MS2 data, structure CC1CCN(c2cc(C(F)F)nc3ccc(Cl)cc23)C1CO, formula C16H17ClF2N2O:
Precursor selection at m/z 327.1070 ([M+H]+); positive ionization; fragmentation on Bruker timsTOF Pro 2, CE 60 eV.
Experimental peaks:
150.0110	58.1
174.0109	57.9 (C10H5ClN+)
181.0096	39.8
186.0607	53.4
194.0175	22.7
209.0281	71.0 (C10H7ClFN2+)
213.0159	42.5
221.0279	100.0 (C11H7ClFN2+)
235.0435	28.2 (C12H9ClFN2+)
240.0387	60.1 (C12H9ClF2N+)
241.0352	90.4 (C11H8ClF2N2+)
255.0496	27.5 (C12H10ClF2N2+)
